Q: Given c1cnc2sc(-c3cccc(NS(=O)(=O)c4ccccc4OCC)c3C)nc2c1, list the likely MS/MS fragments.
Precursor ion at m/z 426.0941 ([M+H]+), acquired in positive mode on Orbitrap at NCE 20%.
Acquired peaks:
426.0938	999	C21H20N3O3S2+
241.0666	918
141.0003	442	C6H5O2S+
304.0209	376	C13H10N3O2S2+
240.0593	136	C13H10N3S+
322.0316	102
203.0370	70
256.0538	49
142.0861	34
270.1060	26
185.0265	24	C8H9O3S+
